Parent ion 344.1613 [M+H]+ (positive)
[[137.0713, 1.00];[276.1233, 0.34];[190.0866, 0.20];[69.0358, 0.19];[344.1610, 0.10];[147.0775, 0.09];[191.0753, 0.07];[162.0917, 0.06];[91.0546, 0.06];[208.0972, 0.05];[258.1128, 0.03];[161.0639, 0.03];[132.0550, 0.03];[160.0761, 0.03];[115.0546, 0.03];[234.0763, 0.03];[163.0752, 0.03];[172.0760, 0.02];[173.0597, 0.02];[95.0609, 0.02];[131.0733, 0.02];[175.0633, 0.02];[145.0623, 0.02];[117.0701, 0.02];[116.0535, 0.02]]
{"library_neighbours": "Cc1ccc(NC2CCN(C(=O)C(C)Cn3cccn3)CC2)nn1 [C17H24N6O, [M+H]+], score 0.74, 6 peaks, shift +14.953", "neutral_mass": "343.1532", "formula": "C18H21N3O4", "precursor_ion": "C18H22N3O4+", "diagnostic_ions": "91.0546 = benzyl/tropylium", "rdbe": "10", "smiles": "COc1ccc(C(=O)O)c2c1CN(C(=O)CC(C)n1cccn1)CC2", "instrument": "Bruker timsTOF Pro 2", "collision_energy": "20/40/60 eV combined", "ccs": "183.8"}
